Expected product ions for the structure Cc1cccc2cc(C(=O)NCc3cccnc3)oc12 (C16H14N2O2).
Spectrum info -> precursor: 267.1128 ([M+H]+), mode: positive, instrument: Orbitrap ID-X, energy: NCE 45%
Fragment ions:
65.0384/9  91.0539/29[C7H7+]  92.0492/76[C6H6N+]  95.0488/9  103.0542/10[C8H7+]  109.0646/10  110.0597/12  142.0775/25  159.0440/100[C10H7O2+]  249.1031/13[C16H13N2O+]
